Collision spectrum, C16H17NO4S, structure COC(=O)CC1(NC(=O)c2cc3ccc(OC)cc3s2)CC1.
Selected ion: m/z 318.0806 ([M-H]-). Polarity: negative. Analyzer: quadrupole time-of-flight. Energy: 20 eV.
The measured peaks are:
122.024 57 C6H4NO2-
147.998 79 C8H4OS-
163.022 999 C9H7OS-
206.028 469 C10H8NO2S-
271.033 43 C14H9NO3S-
286.054 266 C15H12NO3S-
318.082 131 C16H16NO4S-
